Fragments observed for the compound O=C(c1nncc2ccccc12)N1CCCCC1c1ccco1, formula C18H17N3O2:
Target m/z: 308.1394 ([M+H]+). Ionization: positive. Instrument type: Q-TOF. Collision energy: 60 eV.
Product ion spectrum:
strong (>30%): 102.0343 129.0450
medium (5-30%): 77.0391 79.0548 81.0341 91.0547 130.0421 131.0609
